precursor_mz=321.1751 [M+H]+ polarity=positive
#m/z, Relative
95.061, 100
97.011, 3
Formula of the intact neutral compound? C16H24N4OS. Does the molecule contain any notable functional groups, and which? secondary amine; tertiary amine; morpholine; thiophene; imidazole. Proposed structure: CC1CN(C(CNCc2nccn2C)c2cccs2)CCO1. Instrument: Bruker timsTOF Pro 2. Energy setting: 60 eV. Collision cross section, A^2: 172.4.
